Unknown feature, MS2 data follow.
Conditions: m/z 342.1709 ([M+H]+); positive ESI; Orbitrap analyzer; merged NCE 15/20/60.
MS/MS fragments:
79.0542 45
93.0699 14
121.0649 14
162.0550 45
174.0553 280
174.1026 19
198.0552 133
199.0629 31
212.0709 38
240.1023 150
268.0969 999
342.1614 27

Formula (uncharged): C20H23NO4. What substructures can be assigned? ester; imide; benzene ring. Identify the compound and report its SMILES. CC(C)COC(=O)c1ccccc1N1C(=O)C2C3CCC(C3)C2C1=O. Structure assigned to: isobutyl 2-(1,3-dioxooctahydro-2H-4,7-methanoisoindol-2-yl)benzoate.
